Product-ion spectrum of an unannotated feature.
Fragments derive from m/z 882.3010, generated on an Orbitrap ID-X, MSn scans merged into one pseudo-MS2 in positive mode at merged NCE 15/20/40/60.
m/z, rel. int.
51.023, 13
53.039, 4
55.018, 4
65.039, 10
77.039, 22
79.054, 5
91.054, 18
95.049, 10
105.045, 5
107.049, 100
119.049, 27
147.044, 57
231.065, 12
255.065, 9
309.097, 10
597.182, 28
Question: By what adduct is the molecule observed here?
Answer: [M+NH4]+
Question: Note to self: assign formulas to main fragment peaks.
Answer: 597.182 C27H33O15+; 147.044 C9H7O2+; 119.049 C8H7O+; 107.049 C7H7O+; 77.039 C6H5+
Question: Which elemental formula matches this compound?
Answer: C40H48O21
Question: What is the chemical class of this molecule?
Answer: Pentacarboxylic acids and derivatives
Question: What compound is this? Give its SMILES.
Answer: CC(C)CC1(C(=O)OCc2ccc(OC3OC(CO)C(O)C(O)C3O)cc2)CC(=O)OC(C(=O)O)CC(=O)OCC2OC(O1)C(OC(=O)C=Cc1ccc(O)cc1)C(O)C2O
